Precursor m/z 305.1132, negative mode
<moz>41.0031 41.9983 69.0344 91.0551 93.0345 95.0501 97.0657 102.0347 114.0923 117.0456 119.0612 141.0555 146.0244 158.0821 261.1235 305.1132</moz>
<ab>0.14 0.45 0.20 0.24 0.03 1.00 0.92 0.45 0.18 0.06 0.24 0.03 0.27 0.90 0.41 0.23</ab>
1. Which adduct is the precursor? [M-H]-
2. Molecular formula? C15H18N2O5
3. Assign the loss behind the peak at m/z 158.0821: C8H5NO2
4. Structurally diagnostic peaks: 41.9983 = cyanate
5. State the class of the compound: Benzene and substituted derivatives / Benzoic acids and derivatives
6. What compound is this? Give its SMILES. O=C(O)CCCCCC(=O)NN=Cc1ccccc1C(=O)O
7. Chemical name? IDE1
8. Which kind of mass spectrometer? Orbitrap ID-X, MSn scans merged into one pseudo-MS2
9. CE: NCE 20/30/40/60 merged
